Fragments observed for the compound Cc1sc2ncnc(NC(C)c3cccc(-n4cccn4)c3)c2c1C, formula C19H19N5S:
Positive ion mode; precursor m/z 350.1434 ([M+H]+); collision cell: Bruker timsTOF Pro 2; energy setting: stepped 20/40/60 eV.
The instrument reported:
103.0547: 88 "C8H7+" | 130.0640: 108 | 144.0809: 161 | 156.0687: 114 "C10H8N2+" | 163.0330: 343 "C8H7N2S+" | 171.0923: 721 "C11H11N2+" | 180.0596: 999 "C8H10N3S+" | 350.1441: 789 "C19H20N5S+"
CCS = 185.4
